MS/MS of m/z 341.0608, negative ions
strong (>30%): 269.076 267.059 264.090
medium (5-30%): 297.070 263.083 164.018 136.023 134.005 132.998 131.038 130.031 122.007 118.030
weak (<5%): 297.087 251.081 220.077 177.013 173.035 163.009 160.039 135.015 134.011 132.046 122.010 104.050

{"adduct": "[M-H]-", "formula": "C17H14N2O4S", "rdbe": "12", "smiles": "O=C1CSc2ccc(C(=O)NCc3cccc(C(=O)O)c3)cc2N1", "name": "3-{[(3-oxo-3,4-dihydro-2H-1,4-benzothiazin-6-yl)formamido]methyl}benzoic acid", "instrument": "Bruker timsTOF Pro 2", "collision_energy": "40 eV", "ccs": "178.7"}
